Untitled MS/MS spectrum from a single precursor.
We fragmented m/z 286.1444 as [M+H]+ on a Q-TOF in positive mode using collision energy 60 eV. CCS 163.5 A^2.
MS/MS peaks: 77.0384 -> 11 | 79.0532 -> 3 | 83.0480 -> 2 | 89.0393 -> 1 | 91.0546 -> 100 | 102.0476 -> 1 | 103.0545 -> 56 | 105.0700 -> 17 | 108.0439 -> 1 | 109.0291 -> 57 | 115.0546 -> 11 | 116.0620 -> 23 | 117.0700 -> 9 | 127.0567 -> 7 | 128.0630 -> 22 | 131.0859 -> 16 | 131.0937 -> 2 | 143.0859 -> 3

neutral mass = 285.1365
precursor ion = C17H20NO3+
fragments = 131.0859 C10H11+; 128.0630 C10H8+; 116.0620 C9H8+; 115.0546 C9H7+; 109.0291 C6H5O2+; 105.0700 C8H9+; 103.0545 C8H7+; 91.0546 C7H7+
diagnostic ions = 77.0384 = phenyl
formula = C17H19NO3
rdbe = 9
groups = amide, benzene ring, furan
smiles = Cc1occc1C(=O)NC1(c2ccccc2)CCOCC1
name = 2-methyl-N-(4-phenyloxan-4-yl)furan-3-carboxamide
